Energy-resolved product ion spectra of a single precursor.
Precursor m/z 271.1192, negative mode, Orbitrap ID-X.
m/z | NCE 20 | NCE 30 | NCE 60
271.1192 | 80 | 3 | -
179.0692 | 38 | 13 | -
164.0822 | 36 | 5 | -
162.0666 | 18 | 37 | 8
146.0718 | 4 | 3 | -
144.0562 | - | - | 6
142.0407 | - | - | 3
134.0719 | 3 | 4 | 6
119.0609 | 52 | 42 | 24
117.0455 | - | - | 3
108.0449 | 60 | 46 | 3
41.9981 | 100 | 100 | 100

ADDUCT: [M-H]-
FRAGMENTS: 179.0692 C8H9N3O2-, 164.0822 C8H10N3O-, 162.0666 C8H8N3O-, 119.0609 C7H7N2-, 108.0449 C6H6NO-, 41.9981 CNO-
FORMULA: C14H16N4O2
SMILES: n1cc2c([nH]1)C(C(=O)NOCc1cccnc1)CCC2
